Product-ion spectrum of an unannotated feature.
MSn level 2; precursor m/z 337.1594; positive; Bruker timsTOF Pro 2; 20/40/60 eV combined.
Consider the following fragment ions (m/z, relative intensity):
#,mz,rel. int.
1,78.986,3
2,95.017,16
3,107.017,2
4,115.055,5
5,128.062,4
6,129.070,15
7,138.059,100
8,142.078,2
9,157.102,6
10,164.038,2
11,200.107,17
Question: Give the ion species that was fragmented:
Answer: [M+H]+
Question: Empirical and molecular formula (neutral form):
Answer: C17H24N2O3S
Question: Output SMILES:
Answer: CN(CCS(C)(=O)=O)C(=O)NCC1CC12CCc1ccccc12
